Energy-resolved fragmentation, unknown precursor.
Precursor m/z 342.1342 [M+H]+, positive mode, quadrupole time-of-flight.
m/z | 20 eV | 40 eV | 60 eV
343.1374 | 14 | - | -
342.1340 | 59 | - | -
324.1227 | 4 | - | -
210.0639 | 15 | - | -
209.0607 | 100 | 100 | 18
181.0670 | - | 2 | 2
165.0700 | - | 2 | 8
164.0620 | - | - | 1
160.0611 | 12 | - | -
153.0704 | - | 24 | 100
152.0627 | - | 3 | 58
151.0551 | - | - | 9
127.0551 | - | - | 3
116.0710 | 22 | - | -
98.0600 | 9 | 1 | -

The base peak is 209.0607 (C14H9O2+) when the collision energy is low and 153.0704 (C12H9+) when it is high.
fragments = 209.0607 C14H9O2+, 160.0611 C6H10NO4+, 153.0704 C12H9+, 152.0627 C12H8+, 116.0710 C5H10NO2+
formula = C19H19NO5
smiles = Cc1c(C(=O)N2CC(O)C(O)C(O)C2)oc2c1ccc1ccccc12
